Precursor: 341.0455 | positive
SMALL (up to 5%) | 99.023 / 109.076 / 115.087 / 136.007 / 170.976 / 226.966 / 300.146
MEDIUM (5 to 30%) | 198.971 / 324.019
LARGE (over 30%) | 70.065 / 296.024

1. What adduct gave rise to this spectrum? [M+H]+
2. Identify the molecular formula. C15H14Cl2N2O3
3. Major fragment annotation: 296.024 C14H12Cl2NO2+; 198.971 C9H5Cl2O+; 70.065 C4H8N+
4. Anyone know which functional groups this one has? amide, benzene ring, pyrrolidine, furan, aryl chloride
5. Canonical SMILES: NC(=O)C1CCCN1C(=O)Cc1coc2c(Cl)c(Cl)ccc12
6. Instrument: Orbitrap ID-X, MSn scans merged into one pseudo-MS2
7. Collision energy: merged NCE 15/20/40/60
